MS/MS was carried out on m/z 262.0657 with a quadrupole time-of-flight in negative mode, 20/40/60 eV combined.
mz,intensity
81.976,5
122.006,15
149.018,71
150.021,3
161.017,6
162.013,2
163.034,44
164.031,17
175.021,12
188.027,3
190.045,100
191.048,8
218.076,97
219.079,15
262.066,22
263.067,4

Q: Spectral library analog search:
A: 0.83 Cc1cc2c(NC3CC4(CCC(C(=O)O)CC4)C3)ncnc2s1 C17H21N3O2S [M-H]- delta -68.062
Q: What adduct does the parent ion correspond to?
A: [M-H]-
Q: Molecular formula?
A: C12H13N3O2S
Q: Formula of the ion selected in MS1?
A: C12H12N3O2S-
Q: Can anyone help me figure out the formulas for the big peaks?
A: 218.076 C11H12N3S-, 190.045 C9H8N3S-, 149.018 C7H5N2S-
Q: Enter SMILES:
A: c1(N2CCCC2C(=O)O)ncnc2sc(C)cc12
